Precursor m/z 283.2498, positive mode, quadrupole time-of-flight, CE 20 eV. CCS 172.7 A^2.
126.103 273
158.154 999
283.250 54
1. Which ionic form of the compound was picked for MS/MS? [M+H]+
2. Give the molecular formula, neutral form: C15H30N4O
3. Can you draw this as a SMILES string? CCCn1c(C)nnc1CN(C)C(CO)CC(C)(C)C
4. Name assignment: 4,4-dimethyl-2-{methyl[(5-methyl-4-propyl-4H-1,2,4-triazol-3-yl)methyl]amino}pentan-1-ol
